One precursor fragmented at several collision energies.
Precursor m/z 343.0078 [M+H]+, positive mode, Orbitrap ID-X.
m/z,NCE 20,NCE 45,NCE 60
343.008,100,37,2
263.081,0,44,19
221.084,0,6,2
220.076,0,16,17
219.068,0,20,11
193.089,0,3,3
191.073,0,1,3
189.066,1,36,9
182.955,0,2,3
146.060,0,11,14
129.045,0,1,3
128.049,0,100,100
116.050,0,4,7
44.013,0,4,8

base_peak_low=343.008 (C16H12BrN2O2+); base_peak_high=128.049 (C9H6N+)
For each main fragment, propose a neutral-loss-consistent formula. 263.081 C16H11N2O2+, 220.076 C15H10NO+, 219.068 C15H9NO+, 189.066 C10H9N2O2+, 146.060 C9H8NO+, 128.049 C9H6N+. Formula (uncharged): C16H11BrN2O2. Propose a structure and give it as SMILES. NC(=O)c1cc(Oc2ccc(Br)cc2)nc2ccccc12.
